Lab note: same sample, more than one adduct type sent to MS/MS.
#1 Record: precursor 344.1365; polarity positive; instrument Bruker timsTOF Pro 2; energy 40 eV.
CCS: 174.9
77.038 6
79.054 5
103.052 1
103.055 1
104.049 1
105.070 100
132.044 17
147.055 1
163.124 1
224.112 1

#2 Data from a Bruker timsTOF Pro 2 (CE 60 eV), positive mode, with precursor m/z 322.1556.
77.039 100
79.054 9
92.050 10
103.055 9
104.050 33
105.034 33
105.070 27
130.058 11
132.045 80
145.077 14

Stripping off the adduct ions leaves 321.1473 from 344.1365 as [M+Na]+, 321.1483 from 322.1556 as [M+H]+.
Formula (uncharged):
C19H19N3O2
Assigned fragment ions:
from the [M+Na]+ precursor, 132.044 C8H6NO+; 105.070 C8H9+; 79.054 C6H7+; 77.038 C6H5+
Structure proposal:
Cc1ccc(CNC(=O)c2ccccc2NCc2ccon2)cc1
Compound:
N-[(4-methylphenyl)methyl]-2-{[(1,2-oxazol-3-yl)methyl]amino}benzamide
